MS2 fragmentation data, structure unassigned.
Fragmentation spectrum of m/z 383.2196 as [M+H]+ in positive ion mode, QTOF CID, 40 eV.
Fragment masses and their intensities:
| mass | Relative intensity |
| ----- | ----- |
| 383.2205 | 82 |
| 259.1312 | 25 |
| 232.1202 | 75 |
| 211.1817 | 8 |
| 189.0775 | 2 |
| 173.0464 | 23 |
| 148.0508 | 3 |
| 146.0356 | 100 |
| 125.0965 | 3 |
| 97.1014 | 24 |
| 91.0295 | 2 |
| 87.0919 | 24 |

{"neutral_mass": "382.2117", "precursor_ion": "C20H27N6O2+", "formula": "C20H26N6O2", "rdbe": "11", "smiles": "c1cc(-n2cncn2)ncc1C(=O)N1CCN(C(=O)CC2CCCCC2)CC1", "name": "2-cyclohexyl-1-{4-[6-(1H-1,2,4-triazol-1-yl)pyridine-3-carbonyl]piperazin-1-yl}ethan-1-one"}
